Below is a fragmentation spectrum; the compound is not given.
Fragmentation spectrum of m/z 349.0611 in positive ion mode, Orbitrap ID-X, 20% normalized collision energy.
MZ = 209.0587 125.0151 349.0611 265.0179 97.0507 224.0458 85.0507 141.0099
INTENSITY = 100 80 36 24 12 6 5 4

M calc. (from [M+H]+): 349.0611 - 1.0073 = 348.0538 Da
Formula: C16H14Cl2N4O, -1.8 ppm, RDBE 11 (one of 67 candidates at 5 ppm).
Peak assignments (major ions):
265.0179 C14H11Cl2O+, loss of C2H4N4
224.0458 C9H9ClN4O+, loss of C7H6Cl
209.0587 C9H10ClN4+, loss of C7H5ClO
141.0099 C7H6ClO+, loss of C9H9ClN4
125.0151 C7H6Cl+, loss of C9H9ClN4O; chlorobenzyl
97.0507 C3H5N4+, loss of C13H10Cl2O
85.0507 C2H5N4+, loss of C14H10Cl2O
Likely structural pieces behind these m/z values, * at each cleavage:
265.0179 *Cc1cc(Cl)ccc1OCc1ccccc1Cl
224.0458 *Oc1ccc(Cl)cc1CNc1ncn[nH]1
209.0587 *c1ccc(Cl)cc1CNc1ncn[nH]1
141.0099 *OCc1ccccc1Cl
Confirmed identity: N-{5-chloro-2-[(2-chlorobenzyl)oxy]benzyl}-1H-1,2,4-triazol-3-amine, C16H14Cl2N4O, Clc1ccc(OCc2ccccc2Cl)c(CNc2ncn[nH]2)c1
